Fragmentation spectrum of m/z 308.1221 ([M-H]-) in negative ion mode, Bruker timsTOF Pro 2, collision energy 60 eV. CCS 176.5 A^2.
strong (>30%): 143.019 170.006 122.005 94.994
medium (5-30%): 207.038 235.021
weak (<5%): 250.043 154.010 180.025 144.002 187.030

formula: C15H17F2N3O2
smiles: Cn1cc(C(=O)Nc2cc(F)c(OC(C)(C)C)c(F)c2)cn1
